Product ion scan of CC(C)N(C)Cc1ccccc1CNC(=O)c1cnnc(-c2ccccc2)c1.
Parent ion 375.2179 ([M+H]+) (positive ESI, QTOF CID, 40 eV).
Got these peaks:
(118.0659 23) "C8H8N+"
(127.0551 100) "C10H7+"
(157.0769 3) "C10H9N2+"
(183.0560 15) "C11H7N2O+"
(185.0716 7) "C11H9N2O+"
(302.1298 8) "C19H16N3O+"
